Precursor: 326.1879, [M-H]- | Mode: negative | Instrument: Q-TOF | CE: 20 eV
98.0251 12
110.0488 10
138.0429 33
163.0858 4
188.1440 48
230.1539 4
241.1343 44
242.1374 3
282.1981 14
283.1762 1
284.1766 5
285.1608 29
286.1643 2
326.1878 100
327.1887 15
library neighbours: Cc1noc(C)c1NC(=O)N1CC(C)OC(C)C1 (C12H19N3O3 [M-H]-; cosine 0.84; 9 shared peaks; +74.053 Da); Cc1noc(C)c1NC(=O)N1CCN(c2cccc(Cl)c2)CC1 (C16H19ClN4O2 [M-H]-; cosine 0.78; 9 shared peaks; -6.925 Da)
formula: C19H25N3O2
precursor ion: C19H24N3O2-
smiles: Cc1noc(C)c1NC(=O)N1CCCC(C)(c2ccccc2)CC1
